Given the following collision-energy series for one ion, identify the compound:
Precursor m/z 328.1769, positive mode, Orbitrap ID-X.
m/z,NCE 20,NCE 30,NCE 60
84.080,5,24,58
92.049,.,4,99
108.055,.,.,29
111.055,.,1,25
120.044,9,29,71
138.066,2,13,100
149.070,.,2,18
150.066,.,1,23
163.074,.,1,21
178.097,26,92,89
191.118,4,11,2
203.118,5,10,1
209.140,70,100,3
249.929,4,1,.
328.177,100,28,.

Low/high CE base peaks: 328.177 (C17H22N5O2+) / 138.066 (C6H8N3O+).
PRECURSOR_TYPE: [M+H]+
Formula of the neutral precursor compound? C17H21N5O2
Structure, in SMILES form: COc1nccnc1N1CCC(N(C)C(=O)Cc2cccnc2)C1
